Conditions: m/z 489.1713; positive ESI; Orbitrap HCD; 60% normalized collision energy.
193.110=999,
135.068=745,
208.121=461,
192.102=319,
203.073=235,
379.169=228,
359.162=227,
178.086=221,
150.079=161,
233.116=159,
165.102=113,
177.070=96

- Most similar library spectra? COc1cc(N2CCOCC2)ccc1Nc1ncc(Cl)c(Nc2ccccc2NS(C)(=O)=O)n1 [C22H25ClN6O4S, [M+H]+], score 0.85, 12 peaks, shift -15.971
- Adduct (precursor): [M+H]+
- Which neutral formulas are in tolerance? C22H25FN6O4S (-0.4 ppm), C15H27F6N4O5P (+3.5 ppm), C26H30Cl2F4 (-4.2 ppm); 182 CHNOPSFCl formulas within 5 ppm
- What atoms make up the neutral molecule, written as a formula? C22H25FN6O4S
- Major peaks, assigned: 203.073 C10H8FN4+; 192.102 C11H14NO2+; 178.086 C10H12NO2+
- Structure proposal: COc1cc(N2CCOCC2)ccc1Nc1ncc(F)c(Nc2ccccc2NS(C)(=O)=O)n1
